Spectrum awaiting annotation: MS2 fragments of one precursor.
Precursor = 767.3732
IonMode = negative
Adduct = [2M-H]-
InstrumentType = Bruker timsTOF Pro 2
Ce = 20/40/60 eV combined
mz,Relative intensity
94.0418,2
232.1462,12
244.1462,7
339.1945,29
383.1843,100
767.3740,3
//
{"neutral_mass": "384.1910", "precursor_ion": "C38H47N12O6-", "fragments": "383.1843 C19H23N6O3-, 339.1945 C18H23N6O-, 244.1462 C14H18N3O-, 232.1462 C13H18N3O-", "formula": "C19H24N6O3", "rdbe": "11", "groups": "carboxylic acid; amide; piperidine; pyrazole", "smiles": "O=C(O)c1cnc(N2CCCC(c3n[nH]cc3NC(=O)C3CCCC3)C2)cn1", "name": "5-[3-(4-cyclopentaneamido-1H-pyrazol-3-yl)piperidin-1-yl]pyrazine-2-carboxylic acid"}
